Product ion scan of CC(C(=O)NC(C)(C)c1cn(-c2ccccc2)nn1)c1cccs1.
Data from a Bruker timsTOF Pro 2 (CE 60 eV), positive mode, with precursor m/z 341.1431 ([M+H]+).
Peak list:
**Large** 77.039 [C6H5+]	143.073	104.050
**Medium** 115.055	157.089	117.059	116.060	158.096	142.066	156.081	111.027 [C6H7S+]	91.055
